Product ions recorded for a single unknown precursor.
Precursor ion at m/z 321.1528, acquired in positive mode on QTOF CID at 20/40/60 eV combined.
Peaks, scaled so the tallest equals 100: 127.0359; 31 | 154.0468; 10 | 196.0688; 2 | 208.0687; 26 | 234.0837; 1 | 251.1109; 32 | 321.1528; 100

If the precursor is [M+H]+, then M = 321.1528 - 1.0073 = 320.1455 Da.
Mass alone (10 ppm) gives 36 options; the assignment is C16H18F2N4O, error +2.0 ppm, RDBE 9.
Can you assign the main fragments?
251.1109 C12H13F2N4+, loss of C4H6O
208.0687 C10H8F2N3+, loss of C6H11NO
127.0359 C7H5F2+, loss of C9H14N4O
Give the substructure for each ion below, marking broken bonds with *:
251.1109 *N1CCn2c(Cc3c(F)cccc3F)nnc2C1
127.0359 *Cc1c(F)cccc1F
Annotation: CC(C)C(=O)N1CCn2c(Cc3c(F)cccc3F)nnc2C1, C16H18F2N4O
